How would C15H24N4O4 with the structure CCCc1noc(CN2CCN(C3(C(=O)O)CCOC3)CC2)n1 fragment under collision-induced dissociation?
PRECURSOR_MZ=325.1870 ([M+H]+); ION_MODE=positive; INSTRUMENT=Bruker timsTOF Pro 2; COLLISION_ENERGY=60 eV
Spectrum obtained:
HIGH (>30%): 98.0844 [C5H10N2+]
MID (5-30%): 83.0611 [C4H7N2+], 97.0766 [C5H9N2+]
LOW (<5%): 70.0659 [C4H8N+]
CCS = 176.4
